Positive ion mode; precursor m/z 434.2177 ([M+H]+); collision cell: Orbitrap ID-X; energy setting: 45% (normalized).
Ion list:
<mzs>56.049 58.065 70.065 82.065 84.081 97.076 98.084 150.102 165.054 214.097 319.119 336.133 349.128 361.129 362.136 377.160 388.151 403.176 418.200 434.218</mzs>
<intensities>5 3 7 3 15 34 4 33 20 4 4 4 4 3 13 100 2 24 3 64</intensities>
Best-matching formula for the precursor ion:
C24H28N5O3+
Assign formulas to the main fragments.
403.176 C23H23N4O3+; 377.160 C21H21N4O3+; 165.054 C9H9O3+; 150.102 C8H12N3+; 97.076 C5H9N2+
Q: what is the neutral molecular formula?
C24H27N5O3
Note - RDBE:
14
Proposed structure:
COc1cc(OC)cc(C(=O)Nc2ccc(-c3ccc(N4CCN(C)CC4)nn3)cc2)c1
